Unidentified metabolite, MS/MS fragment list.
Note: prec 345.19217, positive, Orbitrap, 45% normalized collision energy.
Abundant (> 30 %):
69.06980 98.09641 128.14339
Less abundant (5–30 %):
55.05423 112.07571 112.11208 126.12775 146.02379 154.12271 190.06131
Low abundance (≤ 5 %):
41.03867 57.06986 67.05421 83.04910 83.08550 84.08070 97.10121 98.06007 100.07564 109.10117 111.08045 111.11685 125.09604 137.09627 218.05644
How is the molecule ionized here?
[M+H]+
Theoretical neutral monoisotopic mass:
344.1848
Q: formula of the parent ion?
C18H25N4O3+
Determine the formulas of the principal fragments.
154.12271 C9H16NO+, 128.14339 C8H18N+, 112.11208 C7H14N+, 98.09641 C6H12N+, 69.06980 C5H9+
What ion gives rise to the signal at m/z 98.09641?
C6H12N+
Q: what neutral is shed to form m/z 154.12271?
C9H9N3O2
Proposed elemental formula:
C18H24N4O3
RDBE:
9
Substructures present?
lactam; urea; benzene ring; piperidine
Putative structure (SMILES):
CC1CCN(C(=O)Nc2ccc(C3=NNC(=O)CO3)cc2)CC1(C)C
